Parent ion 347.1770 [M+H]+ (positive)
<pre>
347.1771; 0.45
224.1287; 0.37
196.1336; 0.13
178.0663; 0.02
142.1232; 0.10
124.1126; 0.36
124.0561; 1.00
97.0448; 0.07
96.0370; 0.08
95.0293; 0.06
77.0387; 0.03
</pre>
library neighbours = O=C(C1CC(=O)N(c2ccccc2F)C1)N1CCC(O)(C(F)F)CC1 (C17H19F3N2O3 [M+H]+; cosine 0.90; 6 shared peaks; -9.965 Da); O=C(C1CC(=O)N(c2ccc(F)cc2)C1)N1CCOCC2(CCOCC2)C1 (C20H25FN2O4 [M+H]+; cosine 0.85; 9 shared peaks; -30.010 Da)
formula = C19H23FN2O3
fragments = 224.1287 C12H18NO3+; 196.1336 C11H18NO2+; 142.1232 C8H16NO+; 124.1126 C8H14N+; 124.0561 C7H7FN+; 97.0448 C6H6F+; 96.0370 C6H5F+; 95.0293 C6H4F+
diagnostic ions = 77.0387 = phenyl
groups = amide; lactam; alcohol; benzene ring; piperidine; aryl fluoride
smiles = N1(c2ccc(F)cc2)CC(C(=O)N2CCC(C3(O)CC3)CC2)CC1=O
name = 1-(4-fluorophenyl)-4-[4-(1-hydroxycyclopropyl)piperidine-1-carbonyl]pyrrolidin-2-one
instrument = Bruker timsTOF Pro 2
collision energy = 20/40/60 eV combined
ccs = 187.2
